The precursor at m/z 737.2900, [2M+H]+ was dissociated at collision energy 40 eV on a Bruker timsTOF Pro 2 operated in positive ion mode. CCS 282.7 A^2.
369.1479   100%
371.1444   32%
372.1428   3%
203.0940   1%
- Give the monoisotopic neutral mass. 368.1404
- What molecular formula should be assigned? C20H21ClN4O
- Predicted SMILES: Cn1nnc2ccc(C(=O)N3CCC(C)(c4cccc(Cl)c4)CC3)cc21
